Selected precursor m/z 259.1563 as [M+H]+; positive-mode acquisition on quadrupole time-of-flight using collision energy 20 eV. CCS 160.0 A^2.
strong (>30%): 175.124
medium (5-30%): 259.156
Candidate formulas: C6H20ClFN8 (+2.6 ppm), C12H23N2O2P (-2.7 ppm), C14H18N4O (+3.7 ppm), C8H20F2N4O3 (-5.1 ppm), C13H22O5 (+8.9 ppm); 11 CHNOPSFCl formulas within 10 ppm. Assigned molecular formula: C14H18N4O. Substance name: 4-{1-[(5-methyl-1,3,4-oxadiazol-2-yl)methyl]piperidin-4-yl}pyridine. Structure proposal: Cc1nnc(CN2CCC(c3ccncc3)CC2)o1.
